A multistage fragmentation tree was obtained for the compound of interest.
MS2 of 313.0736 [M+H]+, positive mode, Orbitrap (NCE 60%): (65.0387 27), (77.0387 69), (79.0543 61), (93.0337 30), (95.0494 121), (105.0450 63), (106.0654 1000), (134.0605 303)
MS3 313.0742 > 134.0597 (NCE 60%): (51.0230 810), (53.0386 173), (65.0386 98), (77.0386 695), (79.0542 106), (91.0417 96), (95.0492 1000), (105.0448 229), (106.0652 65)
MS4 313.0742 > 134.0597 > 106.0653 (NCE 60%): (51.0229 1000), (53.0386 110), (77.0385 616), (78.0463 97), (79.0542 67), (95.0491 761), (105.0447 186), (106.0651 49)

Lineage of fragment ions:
C17H14ClN2O2+ -(C9H6ClNO)-> C8H8NO+ -(CO)-> C7H8N+
Question: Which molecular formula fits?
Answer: C17H13ClN2O2
Question: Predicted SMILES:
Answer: N(C)(C(=O)Oc1ccnc2cc(Cl)ccc12)c1ccccc1
